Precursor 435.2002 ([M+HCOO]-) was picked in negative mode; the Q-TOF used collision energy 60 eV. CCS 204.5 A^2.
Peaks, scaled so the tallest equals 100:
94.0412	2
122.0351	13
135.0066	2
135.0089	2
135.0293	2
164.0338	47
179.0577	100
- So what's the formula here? C18H26N6O4
- Report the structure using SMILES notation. CC(NC(=O)CCCn1cnc2c1c(=O)n(C)c(=O)n2C)C(=O)N1CCCC1
